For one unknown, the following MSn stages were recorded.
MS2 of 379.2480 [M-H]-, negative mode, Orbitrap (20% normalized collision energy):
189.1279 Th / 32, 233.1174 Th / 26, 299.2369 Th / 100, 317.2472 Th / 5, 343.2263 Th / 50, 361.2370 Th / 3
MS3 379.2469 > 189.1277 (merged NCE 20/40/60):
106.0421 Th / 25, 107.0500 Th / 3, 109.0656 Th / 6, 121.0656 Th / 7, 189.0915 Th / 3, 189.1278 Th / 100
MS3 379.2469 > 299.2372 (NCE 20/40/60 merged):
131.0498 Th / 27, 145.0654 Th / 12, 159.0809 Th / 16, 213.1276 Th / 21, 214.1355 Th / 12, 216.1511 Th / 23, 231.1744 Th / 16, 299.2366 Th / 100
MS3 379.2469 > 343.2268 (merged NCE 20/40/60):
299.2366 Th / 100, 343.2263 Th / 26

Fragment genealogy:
C22H35O5- -(C9H18O4)-> C13H17O-
C22H35O5- -(CH4O4)-> C21H31O-
C22H35O5- -(H4O2)-> C22H31O3-
{"formula": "C22H36O5", "class": "Lipids and lipid-like molecules > Fatty Acyls > Fatty acids and conjugates", "smiles": "CCCCC(C)CC(O)C=CC1C(O)CC(=O)C1CCCCC=CC(=O)O", "name": "Limaprost"}
